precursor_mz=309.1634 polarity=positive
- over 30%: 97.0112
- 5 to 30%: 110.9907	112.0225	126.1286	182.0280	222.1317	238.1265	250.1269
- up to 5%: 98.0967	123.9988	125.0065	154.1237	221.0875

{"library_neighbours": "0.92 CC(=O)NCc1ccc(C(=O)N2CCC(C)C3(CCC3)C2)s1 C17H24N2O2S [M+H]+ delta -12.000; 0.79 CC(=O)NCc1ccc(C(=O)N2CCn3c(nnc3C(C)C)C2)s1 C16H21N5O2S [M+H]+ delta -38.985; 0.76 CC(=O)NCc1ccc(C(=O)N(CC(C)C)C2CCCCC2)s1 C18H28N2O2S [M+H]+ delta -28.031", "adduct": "[M+H]+", "formula": "C16H24N2O2S", "precursor_ion": "C16H25N2O2S+", "fragments": "222.1317 C13H20NS+; 126.1286 C8H16N+; 112.0225 C5H6NS+; 110.9907 C5H3OS+; 97.0112 C5H5S+", "name": "N-{[5-(3-ethyl-3-methylpiperidine-1-carbonyl)thiophen-2-yl]methyl}acetamide", "smiles": "CCC1(C)CCCN(C(=O)c2ccc(CNC(C)=O)s2)C1", "instrument": "Bruker timsTOF Pro 2", "collision_energy": "40 eV", "ccs": "174.9"}
